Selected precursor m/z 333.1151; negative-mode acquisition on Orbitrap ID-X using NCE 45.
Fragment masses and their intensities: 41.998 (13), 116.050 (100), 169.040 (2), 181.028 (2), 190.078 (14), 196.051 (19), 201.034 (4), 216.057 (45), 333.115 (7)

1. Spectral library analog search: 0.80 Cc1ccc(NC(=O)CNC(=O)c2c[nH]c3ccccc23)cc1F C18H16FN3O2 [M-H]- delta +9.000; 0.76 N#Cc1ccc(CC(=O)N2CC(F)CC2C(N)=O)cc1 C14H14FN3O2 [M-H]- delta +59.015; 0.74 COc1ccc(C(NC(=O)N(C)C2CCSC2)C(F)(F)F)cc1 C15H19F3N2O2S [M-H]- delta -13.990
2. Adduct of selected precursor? [M-H]-
3. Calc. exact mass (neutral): 334.1230
4. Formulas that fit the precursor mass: C8H24Cl2N8S (+0.6 ppm), C12H25Cl2FN2O3 (-0.7 ppm), C19H15FN4O (-1.8 ppm), C14H15F5N4 (+2.1 ppm), C13H20ClFN4O3 (+4.7 ppm); 35 CHNOPSFCl formulas within 5 ppm
5. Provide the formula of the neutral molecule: C19H15FN4O
6. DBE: 14
7. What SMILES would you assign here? Cc1c(C#N)cccc1C(=O)Nc1ccc(-n2ccnc2C)c(F)c1
